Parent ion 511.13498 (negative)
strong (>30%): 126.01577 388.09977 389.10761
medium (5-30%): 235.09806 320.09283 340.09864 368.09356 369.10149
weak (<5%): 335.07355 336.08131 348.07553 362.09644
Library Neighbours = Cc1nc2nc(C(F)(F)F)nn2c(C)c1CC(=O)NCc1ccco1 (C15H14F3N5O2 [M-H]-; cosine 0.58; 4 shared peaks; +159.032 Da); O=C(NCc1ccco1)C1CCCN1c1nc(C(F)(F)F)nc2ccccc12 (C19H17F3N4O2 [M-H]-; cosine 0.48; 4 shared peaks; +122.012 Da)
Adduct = [M-H]-
Candidate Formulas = C19H28ClF6N2O3P (-1.5 ppm), C20H31F6O2PS2 (+3.0 ppm), C24H22F2N6O3S (-3.8 ppm); 262 CHNOPSFCl formulas within 5 ppm
Formula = C24H22F2N6O3S
Fragments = 335.07355 C21H8FN4-; 126.01577 C6H2F2N-
Rdbe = 16
Class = Organooxygen compounds / Carbonyl compounds
Groups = ketone, aniline nitrogen, sulfonamide, benzene ring, pyridine, pyrimidine, aryl fluoride
Smiles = CCN(C)S(=O)(=O)Nc1ccc(F)c(C(=O)c2c[nH]c3ncc(-c4cnc(C5CC5)nc4)cc23)c1F
Instrument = Orbitrap ID-X
Collision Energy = NCE 45%
